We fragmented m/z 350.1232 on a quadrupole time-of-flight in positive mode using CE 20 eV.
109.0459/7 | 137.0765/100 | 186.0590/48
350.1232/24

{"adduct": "[M+H]+", "formula": "C18H20FNO3S", "diagnostic_ions": "109.0459 = fluorobenzyl", "smiles": "CC(C)(C(=O)NCCS(=O)(=O)c1ccccc1)c1ccccc1F"}
